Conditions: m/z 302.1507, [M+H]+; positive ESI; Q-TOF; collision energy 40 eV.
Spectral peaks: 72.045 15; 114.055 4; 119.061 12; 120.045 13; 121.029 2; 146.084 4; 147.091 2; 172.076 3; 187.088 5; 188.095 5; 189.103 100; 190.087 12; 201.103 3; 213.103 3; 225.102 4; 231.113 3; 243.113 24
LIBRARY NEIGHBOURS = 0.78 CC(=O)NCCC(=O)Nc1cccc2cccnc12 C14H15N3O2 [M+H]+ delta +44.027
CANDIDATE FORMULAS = C16H19N3O3 (+2.6 ppm), C11H19F4N3O2 (+6.9 ppm), C10H24ClN3O5 (+9.9 ppm); 30 CHNOPSFCl formulas within 10 ppm
FORMULA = C16H19N3O3
FRAGMENTS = 243.113 C14H15N2O2+; 189.103 C11H13N2O+; 72.045 C3H6NO+
GROUPS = amide, benzene ring
SMILES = CC(=O)NCCC(=O)Nc1ccc(-c2nc(C)c(C)o2)cc1
